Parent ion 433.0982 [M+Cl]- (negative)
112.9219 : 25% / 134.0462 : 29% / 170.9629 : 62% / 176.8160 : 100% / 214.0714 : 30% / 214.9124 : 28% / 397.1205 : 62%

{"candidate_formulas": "C14H17ClF2N10 (-1.6 ppm), C19H16F2N6O2 (-3.7 ppm), C12H21F6N4O2P (-4.6 ppm); 84 CHNOPSFCl formulas within 5 ppm", "formula": "C19H16F2N6O2", "fragments": "397.1205 C19H15F2N6O2-; 214.0714 C10H8N5O-; 134.0462 C5H4N5-", "neutral_losses": "ClH (hydrogen chloride) to 397.1205", "smiles": "O=C(NCCn1ncc2c(NCc3ccco3)ncnc21)c1ccc(F)cc1F", "instrument": "Orbitrap ID-X", "collision_energy": "NCE 15/20/60 merged"}
